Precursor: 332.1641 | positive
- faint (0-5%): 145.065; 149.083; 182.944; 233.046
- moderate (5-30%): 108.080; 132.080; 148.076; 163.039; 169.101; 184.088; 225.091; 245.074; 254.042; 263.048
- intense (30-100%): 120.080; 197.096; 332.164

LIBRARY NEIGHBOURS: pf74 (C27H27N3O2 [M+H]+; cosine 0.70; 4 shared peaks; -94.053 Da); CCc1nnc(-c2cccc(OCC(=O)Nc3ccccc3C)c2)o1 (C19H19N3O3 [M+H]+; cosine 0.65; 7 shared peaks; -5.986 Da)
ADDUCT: [M+H]+
FORMULA: C22H21NO2
PRECURSOR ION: C22H22NO2+
FRAGMENTS: 225.091 C15H13O2+; 197.096 C14H13O+; 184.088 C13H12O+; 169.101 C13H13+; 148.076 C9H10NO+; 132.080 C9H10N+; 120.080 C8H10N+; 108.080 C7H10N+
SMILES: Cc1ccc(-c2ccc(OCC(=O)Nc3cccc(C)c3)cc2)cc1
INSTRUMENT: Orbitrap ID-X
COLLISION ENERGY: 20% (normalized)
